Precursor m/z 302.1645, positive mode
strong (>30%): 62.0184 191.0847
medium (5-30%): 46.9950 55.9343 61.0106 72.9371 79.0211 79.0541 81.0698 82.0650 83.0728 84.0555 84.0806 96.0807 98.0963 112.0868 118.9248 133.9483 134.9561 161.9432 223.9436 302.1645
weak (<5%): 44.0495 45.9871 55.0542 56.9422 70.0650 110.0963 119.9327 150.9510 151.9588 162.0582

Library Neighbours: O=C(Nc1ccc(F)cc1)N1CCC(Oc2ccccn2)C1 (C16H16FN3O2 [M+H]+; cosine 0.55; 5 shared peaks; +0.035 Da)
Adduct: [M+H]+
Candidate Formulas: C12H23N5O2S (-0.1 ppm), C10H17F2N9 (-0.9 ppm), C11H25ClFN3O3 (+1.2 ppm), C10H25FN3O4P (+1.8 ppm), C7H18F3N9O (-4.7 ppm); 10 CHNOPSFCl formulas within 5 ppm
Formula: C12H23N5O2S
Precursor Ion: C12H24N5O2S+
Diagnostic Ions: 84.0806 = tetrahydropyridinium (piperidine type)
Rdbe: 4
Smiles: CCn1c(C)nnc1CN1CCCCC1CS(N)(=O)=O
Instrument: Orbitrap ID-X, MSn scans merged into one pseudo-MS2
Collision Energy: stepped or merged NCE 15/20/30/40/60
